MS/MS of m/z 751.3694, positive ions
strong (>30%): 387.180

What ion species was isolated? [2M+Na]+. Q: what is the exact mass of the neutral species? 364.1899. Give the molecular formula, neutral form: C21H24N4O2. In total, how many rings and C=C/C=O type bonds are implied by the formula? 12. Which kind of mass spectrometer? Bruker timsTOF Pro 2. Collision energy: 60 eV. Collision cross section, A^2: 280.3.
